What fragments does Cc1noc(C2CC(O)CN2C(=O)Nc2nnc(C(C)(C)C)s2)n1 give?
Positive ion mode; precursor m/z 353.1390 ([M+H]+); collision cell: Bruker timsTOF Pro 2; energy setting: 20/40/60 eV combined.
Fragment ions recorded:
86.0604 310
127.9920 159
141.0490 25
170.0930 470
184.0545 999
353.1395 49
CCS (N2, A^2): 184.7
